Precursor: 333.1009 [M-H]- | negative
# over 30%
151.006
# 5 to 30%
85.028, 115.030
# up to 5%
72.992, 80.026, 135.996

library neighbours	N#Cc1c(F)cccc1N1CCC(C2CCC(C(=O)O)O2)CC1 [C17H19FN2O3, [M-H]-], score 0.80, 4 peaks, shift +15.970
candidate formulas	C15H21ClF2N2S (-0.1 ppm), C17H19ClN2O3 (-0.7 ppm), C11H14N10OS (+2.7 ppm); 78 CHNOPSFCl formulas within 10 ppm
formula	C17H19ClN2O3
precursor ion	C17H18ClN2O3-
rdbe	9
smiles	N#Cc1cc(Cl)ccc1N1CCC(C2CCC(C(=O)O)O2)CC1
instrument	Bruker timsTOF Pro 2
collision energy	60 eV
ccs	191.4
